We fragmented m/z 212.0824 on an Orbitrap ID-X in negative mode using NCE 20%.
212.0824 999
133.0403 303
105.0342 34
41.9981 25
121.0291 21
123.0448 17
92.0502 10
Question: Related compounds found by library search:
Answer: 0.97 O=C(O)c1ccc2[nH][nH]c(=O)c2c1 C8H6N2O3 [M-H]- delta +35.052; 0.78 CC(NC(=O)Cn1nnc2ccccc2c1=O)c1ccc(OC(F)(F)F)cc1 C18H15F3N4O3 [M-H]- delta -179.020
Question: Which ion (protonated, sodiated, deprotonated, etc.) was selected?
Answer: [M-H]-
Question: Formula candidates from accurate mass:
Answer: C12H11N3O (-2.5 ppm), C7H11F4N3 (+3.6 ppm)
Question: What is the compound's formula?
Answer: C12H11N3O
Question: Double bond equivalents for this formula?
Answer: 9
Question: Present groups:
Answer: amide, aniline nitrogen, benzene ring, pyridine
Question: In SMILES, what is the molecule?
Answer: O=C(NNc1ccccc1)c1ccncc1
